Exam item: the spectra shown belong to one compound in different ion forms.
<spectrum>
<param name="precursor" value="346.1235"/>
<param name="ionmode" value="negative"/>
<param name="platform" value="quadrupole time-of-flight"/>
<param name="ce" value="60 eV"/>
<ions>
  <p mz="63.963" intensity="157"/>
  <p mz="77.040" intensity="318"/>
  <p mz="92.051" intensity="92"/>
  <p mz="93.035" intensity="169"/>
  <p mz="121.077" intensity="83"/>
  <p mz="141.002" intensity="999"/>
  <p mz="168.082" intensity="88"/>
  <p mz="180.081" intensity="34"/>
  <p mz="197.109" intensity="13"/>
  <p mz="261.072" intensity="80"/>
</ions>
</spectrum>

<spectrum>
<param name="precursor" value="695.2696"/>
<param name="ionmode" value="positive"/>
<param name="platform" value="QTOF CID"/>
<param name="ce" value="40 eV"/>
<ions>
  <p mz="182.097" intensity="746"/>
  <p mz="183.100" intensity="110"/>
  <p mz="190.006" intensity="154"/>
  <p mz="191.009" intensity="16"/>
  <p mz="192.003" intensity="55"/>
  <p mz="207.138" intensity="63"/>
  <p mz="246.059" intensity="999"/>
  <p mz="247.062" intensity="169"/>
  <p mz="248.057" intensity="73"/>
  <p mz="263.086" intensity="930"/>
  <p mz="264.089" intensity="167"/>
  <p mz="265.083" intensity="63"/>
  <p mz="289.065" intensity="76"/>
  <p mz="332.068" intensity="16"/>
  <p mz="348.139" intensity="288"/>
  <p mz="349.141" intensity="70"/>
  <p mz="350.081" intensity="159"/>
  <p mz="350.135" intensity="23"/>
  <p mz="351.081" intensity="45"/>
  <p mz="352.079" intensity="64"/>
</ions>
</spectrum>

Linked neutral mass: 347.1308 from 346.1235 as [M-H]-, 347.1312 from 695.2696 as [2M+H]+
formula	C17H21N3O3S
fragments	from the [2M+H]+ precursor, 246.059 C13H12NO2S+
smiles	CCCNC(=O)NCc1ccccc1NS(=O)(=O)c1ccccc1
